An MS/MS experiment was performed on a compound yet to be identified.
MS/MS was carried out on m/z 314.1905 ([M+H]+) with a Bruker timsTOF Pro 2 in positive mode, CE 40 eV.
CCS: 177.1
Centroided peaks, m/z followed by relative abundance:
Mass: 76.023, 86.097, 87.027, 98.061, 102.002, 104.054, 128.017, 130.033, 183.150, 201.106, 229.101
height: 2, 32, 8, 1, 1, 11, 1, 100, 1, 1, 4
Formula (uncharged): C15H27N3O2S
Detected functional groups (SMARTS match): amide; tertiary amine; thioether; piperidine
What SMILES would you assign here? CC(C)(CNC(=O)C(=O)N1CCSCC1)N1CCCCC1
